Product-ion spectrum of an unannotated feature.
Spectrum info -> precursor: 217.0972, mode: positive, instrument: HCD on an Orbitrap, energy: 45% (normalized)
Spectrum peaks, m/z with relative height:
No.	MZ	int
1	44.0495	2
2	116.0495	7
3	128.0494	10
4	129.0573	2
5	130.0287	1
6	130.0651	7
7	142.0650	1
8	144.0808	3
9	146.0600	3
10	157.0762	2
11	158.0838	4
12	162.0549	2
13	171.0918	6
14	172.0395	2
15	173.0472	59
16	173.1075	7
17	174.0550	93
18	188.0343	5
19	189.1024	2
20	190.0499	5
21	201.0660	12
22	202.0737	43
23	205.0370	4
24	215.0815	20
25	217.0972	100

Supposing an [M+H]+ ion, M works out to 217.0972 - 1.0073 = 216.0899 Da.
Filtering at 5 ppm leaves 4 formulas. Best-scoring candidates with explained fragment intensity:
C12H12N2O2 +0.2 ppm, 96%
C7H15F3N2S -4.1 ppm, 1%
C7H13ClN6 +4.2 ppm, 1%
Annotation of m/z 128.0494 as C9H6N+ requires C12H12N2O2; C7H13ClN6 cannot supply it.
On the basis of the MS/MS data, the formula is C12H12N2O2 (+0.2 ppm; 8 rings and double bonds).
Fragment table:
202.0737 C11H10N2O2+, loss of a methyl radical (CH3)
201.0660 C11H9N2O2+, loss of CH4
174.0550 C10H8NO2+, loss of C2H5N
173.0472 C10H7NO2+, loss of C2H6N
128.0494 C9H6N+, loss of C3H7NO2
Matched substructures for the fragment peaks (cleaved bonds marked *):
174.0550 *c1cc(C(=O)O)c2ccccc2n1
173.0472 *c1cc(C(=O)O)c2ccccc2n1
128.0494 *c1cc(*)c2ccccc2n1
The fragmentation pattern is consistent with CN(C)c1cc(C(=O)O)c2ccccc2n1, formula C12H12N2O2.
